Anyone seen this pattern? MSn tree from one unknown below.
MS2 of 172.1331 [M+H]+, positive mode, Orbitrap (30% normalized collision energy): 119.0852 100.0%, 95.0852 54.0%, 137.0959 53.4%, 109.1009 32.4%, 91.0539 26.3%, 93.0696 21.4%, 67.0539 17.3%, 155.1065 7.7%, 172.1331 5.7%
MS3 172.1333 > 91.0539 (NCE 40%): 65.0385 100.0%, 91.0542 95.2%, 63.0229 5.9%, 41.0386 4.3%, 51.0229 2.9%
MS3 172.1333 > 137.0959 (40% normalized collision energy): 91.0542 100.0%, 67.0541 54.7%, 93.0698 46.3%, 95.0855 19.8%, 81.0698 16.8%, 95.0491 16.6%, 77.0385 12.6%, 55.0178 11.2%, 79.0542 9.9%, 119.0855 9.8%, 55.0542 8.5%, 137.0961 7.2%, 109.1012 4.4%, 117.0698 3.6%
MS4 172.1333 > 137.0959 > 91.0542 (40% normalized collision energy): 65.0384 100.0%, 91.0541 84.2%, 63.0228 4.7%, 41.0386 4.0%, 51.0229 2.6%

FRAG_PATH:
C9H18NO2+ -(C2H11NO2)-> C7H7+
C9H18NO2+ -(H5NO)-> C9H13O+ -(C2H6O)-> C7H7+
{"formula": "C9H17NO2", "smiles": "NC1CCCCC1CCC(=O)O"}
